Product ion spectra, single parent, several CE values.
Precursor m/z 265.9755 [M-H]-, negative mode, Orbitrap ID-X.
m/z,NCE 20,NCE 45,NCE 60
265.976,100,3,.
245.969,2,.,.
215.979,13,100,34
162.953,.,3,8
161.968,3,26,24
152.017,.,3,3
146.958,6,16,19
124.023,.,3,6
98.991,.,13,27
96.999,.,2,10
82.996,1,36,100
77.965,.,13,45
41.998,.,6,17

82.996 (C4H3S-) becomes the base peak at high energy, while 265.976 (C8H6F2NO3S2-) holds that role at low energy.
{"fragments": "215.979 C7H6NO3S2-; 161.968 C4H4NO2S2-; 146.958 C4H3O2S2-; 82.996 C4H3S-; 77.965 NO2S-; 41.998 CNO-", "formula": "C8H7F2NO3S2", "smiles": "O=C(NS(=O)(=O)c1cccs1)C1CC1(F)F"}
